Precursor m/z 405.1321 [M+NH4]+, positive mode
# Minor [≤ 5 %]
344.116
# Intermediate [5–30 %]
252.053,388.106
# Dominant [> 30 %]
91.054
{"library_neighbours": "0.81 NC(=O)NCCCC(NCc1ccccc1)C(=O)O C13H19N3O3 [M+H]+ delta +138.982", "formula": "C19H18ClN3O4", "precursor_ion": "C19H22ClN4O4+", "fragments": "388.106 C19H19ClN3O4+; 252.053 C11H11ClN3O2+; 91.054 C7H7+", "neutral_losses": "H3N (ammonia from the adduct) to 388.106", "diagnostic_ions": "91.054 = benzyl/tropylium", "smiles": "O=C1Nc2nc(Cl)ccc2C2(CCN(C(=O)OCc3ccccc3)CC2)O1", "instrument": "Orbitrap ID-X", "collision_energy": "NCE 20%"}
